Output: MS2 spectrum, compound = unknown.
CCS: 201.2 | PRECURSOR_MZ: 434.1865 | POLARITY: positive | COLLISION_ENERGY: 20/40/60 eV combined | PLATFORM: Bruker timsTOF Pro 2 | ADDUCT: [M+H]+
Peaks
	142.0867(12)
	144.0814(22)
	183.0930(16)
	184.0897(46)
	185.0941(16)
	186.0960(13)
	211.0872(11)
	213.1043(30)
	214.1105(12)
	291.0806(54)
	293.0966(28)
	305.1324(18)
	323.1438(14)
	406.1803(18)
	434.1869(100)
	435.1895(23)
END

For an [M+H]+ ion, the uncharged species has mass 434.1865 - 1.0073 = 433.1792 Da.
Elemental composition C20H27N5O4S (+2.0 ppm, RDBE 10), picked from 152 formulas within 10 ppm.
Which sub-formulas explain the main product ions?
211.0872 C13H11N2O+, loss of C7H17N3O3S
183.0930 C12H11N2+, loss of C8H17N3O4S
142.0867 C7H12NO2+, loss of C13H16N4O2S
Which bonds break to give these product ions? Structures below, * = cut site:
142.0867 *C(=O)N1CC(C)OC(C)C1
The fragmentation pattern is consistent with Cc1c(C(=O)N2CC(C)OC(C)C2)nnn1-c1cccc2c1CCN(S(C)(=O)=O)C2, formula C20H27N5O4S.
